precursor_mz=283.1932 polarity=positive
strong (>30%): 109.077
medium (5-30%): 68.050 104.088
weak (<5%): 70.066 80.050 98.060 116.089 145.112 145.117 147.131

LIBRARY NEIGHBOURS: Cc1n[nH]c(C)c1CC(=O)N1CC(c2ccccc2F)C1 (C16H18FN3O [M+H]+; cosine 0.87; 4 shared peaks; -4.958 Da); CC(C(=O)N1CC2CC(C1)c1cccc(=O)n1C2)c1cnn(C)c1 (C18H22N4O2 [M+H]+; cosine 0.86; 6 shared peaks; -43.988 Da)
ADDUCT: [M+H]+
CANDIDATE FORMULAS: C14H23FN4O (+1.2 ppm), C16H27ClN2 (-1.3 ppm), C13H27FO5 (+5.9 ppm), C7H20F2N10 (+6.6 ppm), C14H26N4S (-6.7 ppm); 11 CHNOPSFCl formulas within 10 ppm
FORMULA: C14H23FN4O
SMILES: Cc1n[nH]c(C)c1CC(=O)N1CCN(CCCF)CC1
INSTRUMENT: Bruker timsTOF Pro 2
COLLISION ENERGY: 60 eV
CCS: 165.7
